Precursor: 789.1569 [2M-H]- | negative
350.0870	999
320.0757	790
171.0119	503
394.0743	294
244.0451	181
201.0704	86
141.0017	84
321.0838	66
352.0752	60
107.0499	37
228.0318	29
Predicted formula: C18H18FNO6S. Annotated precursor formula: C36H35F2N2O12S2-. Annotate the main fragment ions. 350.0870 C17H17FNO4S-; 320.0757 C16H15FNO3S-; 244.0451 C10H11FNO3S-; 141.0017 C6H5O2S-; 107.0499 C7H7O-. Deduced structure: c1cc(OC)c(C(=O)O)cc1S(=O)(=O)N1CCOCC1c1cccc(F)c1. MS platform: Bruker timsTOF Pro 2. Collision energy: 40 eV. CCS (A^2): 262.1.
